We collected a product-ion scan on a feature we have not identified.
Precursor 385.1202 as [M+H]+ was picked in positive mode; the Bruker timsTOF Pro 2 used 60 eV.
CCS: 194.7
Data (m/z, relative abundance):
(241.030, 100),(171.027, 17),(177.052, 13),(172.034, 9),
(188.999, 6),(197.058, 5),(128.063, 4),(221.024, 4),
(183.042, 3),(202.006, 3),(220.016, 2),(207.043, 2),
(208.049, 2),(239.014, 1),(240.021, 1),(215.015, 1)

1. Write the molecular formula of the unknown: C18H19F3N2O2S
2. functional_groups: amide, tertiary amine, benzene ring, morpholine, thiophene, trifluoromethyl
3. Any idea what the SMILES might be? c1cc(-c2ccc(CN3CCOC(C(=O)NC)C3)s2)ccc1C(F)(F)F
